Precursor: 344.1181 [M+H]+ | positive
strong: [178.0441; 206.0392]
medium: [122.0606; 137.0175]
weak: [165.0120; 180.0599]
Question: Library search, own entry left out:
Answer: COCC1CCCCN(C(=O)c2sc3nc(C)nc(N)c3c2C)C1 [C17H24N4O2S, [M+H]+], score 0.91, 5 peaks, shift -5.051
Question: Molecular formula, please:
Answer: C16H17N5O2S
Question: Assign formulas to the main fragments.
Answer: 206.0392 C9H8N3OS+, 178.0441 C8H8N3S+, 122.0606 C7H8NO+
Question: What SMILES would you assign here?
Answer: COc1ccnc(CNC(=O)c2sc3nc(C)nc(N)c3c2C)c1
Question: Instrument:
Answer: Bruker timsTOF Pro 2
Question: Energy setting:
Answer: 40 eV
Question: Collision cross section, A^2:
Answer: 185.1
